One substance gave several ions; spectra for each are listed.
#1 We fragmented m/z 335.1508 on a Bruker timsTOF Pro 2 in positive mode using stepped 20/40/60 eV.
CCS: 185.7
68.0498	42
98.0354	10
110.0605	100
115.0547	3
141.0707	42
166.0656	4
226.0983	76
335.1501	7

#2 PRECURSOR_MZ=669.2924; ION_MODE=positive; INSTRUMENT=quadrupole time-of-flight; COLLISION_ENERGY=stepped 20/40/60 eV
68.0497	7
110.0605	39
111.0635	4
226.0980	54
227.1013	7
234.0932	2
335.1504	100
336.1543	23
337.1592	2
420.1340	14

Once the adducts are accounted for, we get 334.1435 from 335.1508 as [M+H]+; 334.1426 from 669.2924 as [2M+H]+.
formula	C19H18N4O2
fragments	from the [M+H]+ precursor, 226.0983 C13H12N3O+; 141.0707 C11H9+; 110.0605 C6H8NO+; 98.0354 C3H4N3O+; 68.0498 C4H6N+
smiles	Cc1noc(C)c1CNc1nnc(Cc2ccc3ccccc3c2)o1
